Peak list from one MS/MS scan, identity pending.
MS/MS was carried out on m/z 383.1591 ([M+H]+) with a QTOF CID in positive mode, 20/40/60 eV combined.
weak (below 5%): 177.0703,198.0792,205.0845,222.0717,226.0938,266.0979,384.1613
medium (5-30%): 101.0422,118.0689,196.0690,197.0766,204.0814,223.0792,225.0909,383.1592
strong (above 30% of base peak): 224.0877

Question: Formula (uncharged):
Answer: C22H23FN2OS
Question: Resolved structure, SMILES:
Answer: O=C(CCc1c(-c2ccccc2)[nH]c2ccc(F)cc12)NC1CCSCC1
